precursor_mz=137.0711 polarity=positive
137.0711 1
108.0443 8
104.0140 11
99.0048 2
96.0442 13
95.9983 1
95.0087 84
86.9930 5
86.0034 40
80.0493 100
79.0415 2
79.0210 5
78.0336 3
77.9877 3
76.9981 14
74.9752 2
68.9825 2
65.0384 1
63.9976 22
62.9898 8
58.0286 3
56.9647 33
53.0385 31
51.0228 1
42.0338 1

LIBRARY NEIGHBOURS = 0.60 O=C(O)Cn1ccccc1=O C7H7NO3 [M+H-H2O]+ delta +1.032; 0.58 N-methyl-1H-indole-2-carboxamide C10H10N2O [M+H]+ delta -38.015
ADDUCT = [M+H]+
FORMULA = C7H8N2O
FRAGMENTS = 108.0443 C6H6NO+, 80.0493 C5H6N+, 58.0286 C2H4NO+
SMILES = CNC(=O)c1cccnc1
NAME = N-Methylnicotinamide
INSTRUMENT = Orbitrap ID-X
COLLISION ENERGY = NCE 60%
